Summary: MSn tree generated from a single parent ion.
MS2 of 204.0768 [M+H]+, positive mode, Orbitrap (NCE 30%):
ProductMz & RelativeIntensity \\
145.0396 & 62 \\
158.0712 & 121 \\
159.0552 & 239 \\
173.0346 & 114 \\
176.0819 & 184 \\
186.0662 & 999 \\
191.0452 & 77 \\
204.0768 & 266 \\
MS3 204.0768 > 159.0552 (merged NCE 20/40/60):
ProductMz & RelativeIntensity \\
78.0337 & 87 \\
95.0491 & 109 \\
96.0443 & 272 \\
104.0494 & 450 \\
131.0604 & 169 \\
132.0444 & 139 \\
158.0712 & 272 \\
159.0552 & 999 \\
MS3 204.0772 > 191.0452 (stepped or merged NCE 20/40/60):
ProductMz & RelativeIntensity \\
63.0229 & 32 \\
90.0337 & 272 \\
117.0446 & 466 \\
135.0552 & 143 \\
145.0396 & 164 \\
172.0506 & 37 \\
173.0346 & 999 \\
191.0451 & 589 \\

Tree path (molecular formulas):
C10H10N3O2+ -(CH3NO)-> C9H7N2O+
State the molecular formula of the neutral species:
C10H9N3O2
Structure, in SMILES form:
Cn1cc(-c2ncccc2C(=O)O)cn1
